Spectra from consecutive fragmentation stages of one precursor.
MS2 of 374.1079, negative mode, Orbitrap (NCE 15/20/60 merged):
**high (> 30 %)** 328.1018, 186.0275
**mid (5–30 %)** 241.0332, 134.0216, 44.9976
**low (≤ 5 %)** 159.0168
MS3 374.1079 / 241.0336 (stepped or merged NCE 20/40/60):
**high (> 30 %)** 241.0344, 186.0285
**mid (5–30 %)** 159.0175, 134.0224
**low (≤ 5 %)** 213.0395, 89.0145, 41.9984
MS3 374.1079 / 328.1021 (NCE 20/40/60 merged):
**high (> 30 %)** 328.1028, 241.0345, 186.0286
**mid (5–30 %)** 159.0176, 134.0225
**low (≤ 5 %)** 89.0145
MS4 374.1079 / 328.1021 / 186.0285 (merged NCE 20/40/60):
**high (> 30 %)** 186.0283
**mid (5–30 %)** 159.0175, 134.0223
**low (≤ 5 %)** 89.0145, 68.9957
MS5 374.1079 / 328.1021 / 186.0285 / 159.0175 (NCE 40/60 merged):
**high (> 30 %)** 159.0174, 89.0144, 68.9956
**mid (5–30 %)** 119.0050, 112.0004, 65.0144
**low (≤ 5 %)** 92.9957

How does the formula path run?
C14H15F3N5O4-, minus CH2O2 gives C13H13F3N5O2-, minus C6H10N2O2 gives C7H3F3N3-, minus CHN gives C6H2F3N2-
1. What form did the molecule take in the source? [M+HCOO]-
2. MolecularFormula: C13H14F3N5O2
3. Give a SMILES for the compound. O=C(NCc1nnc2cc(C(F)(F)F)ccn12)N1CCOCC1
